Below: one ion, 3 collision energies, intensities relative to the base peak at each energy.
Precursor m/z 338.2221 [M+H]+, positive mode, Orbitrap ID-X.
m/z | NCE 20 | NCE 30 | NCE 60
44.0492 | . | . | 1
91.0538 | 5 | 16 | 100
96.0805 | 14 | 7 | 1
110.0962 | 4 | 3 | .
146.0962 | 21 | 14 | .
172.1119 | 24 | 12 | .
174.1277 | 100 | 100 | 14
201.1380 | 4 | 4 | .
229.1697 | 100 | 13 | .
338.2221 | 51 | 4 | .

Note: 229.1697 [C15H21N2+] is the top peak at low CE, replaced by 91.0538 [C7H7+] once the energy is high.
formula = C21H27N3O
smiles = Cc1cc(OC2CN(C3CCN(Cc4ccccc4)CC3)C2)ccn1
